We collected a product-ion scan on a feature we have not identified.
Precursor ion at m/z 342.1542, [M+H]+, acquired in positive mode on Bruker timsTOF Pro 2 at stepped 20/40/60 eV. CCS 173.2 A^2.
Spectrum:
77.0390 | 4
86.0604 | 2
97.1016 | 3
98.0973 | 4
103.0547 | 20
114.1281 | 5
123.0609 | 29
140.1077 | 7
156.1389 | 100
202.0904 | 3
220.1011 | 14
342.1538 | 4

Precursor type [M+H]+; M(neutral) = 342.1542 - 1.0073 = 341.1469 Da.
How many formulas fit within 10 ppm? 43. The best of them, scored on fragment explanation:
C15H18F3N5O +1.7 ppm, 98%
C17H24FNO3S +2.4 ppm, 98%
C14H20FN5O4 -8.8 ppm, 98%
The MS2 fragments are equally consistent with C17H24FNO3S and with C15H18F3N5O; C17H24FNO3S is the formula (+2.4 ppm, RDBE 6).
What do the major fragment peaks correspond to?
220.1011 C9H18NO3S+, loss of C8H7F
156.1389 C9H18NO+, loss of C8H7FO2S
140.1077 C8H14NO+, loss of C9H11FO2S
123.0609 C8H8F+, loss of C9H17NO3S
114.1281 C7H16N+, loss of C10H9FO3S
103.0547 C8H7+, loss of C9H18FNO3S
77.0390 C6H5+, loss of C11H20FNO3S; phenyl
Give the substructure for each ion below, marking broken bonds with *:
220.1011 *S(=O)(=O)CC(=O)N1C(C)CCCC1C
156.1389 *CC(=O)N1C(C)CCCC1C
140.1077 *C(=O)N1C(C)CCCC1C
123.0609 *C(C)c1cccc(F)c1
Output: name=1-(2,6-dimethylpiperidin-1-yl)-2-[1-(3-fluorophenyl)ethanesulfonyl]ethan-1-one; formula=C17H24FNO3S; smiles=c1cc(F)cc(C(C)S(=O)(=O)CC(=O)N2C(C)CCCC2C)c1
